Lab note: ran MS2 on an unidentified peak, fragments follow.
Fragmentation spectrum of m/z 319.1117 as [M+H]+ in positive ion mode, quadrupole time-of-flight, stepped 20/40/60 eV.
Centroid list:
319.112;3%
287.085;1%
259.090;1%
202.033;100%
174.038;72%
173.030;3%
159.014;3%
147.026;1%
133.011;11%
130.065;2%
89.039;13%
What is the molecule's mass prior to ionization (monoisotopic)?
318.1038
What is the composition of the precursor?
C16H19N2O3S+
Major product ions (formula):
202.033 C11H8NOS+; 174.038 C10H8NS+; 89.039 C7H5+
Deduce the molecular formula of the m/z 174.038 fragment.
C10H8NS+
Loss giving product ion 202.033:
C5H11NO2
Determine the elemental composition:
C16H18N2O3S
Rings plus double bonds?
9
Which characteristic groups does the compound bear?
ester, amide, methoxy, benzene ring, thiazole
Which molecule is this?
methyl 2-{N-methyl-1-[3-(2-methyl-1,3-thiazol-4-yl)phenyl]formamido}propanoate
SMILES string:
COC(=O)C(C)N(C)C(=O)c1cccc(-c2csc(C)n2)c1
